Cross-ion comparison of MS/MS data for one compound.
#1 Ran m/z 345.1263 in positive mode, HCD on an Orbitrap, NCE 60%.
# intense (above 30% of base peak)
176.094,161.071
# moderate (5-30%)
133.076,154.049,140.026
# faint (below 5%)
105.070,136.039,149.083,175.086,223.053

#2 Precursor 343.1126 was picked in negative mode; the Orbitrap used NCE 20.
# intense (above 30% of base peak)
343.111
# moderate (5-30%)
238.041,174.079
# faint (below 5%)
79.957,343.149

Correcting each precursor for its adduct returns 344.1190 from 345.1263 as [M+H]+, 344.1199 from 343.1126 as [M-H]-.
FORMULA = C18H20N2O3S
FRAGMENTS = from the [M-H]- precursor, 238.041 C10H10N2O3S-, 174.079 C10H10N2O-
SMILES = Cc1cccc(CS(=O)(=O)Nc2ccc3c(c2)CCC(=O)N3C)c1
